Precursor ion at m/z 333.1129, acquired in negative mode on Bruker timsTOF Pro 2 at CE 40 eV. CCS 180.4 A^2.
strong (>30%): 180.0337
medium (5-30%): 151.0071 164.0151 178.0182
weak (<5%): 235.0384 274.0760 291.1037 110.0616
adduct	[M-H]-
neutral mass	334.1197
precursor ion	C16H18ClN4O2-
fragments	180.0337 C8H7ClN3-; 178.0182 C8H5ClN3-; 151.0071 C7H4ClN2-
formula	C16H19ClN4O2
groups	amide, benzene ring, imidazole, aryl chloride
smiles	C=C(C)CC(NC(C)=O)C(=O)NCc1nc2cc(Cl)ccc2[nH]1
name	N-[(5-chloro-1H-1,3-benzodiazol-2-yl)methyl]-2-acetamido-4-methylpent-4-enamide
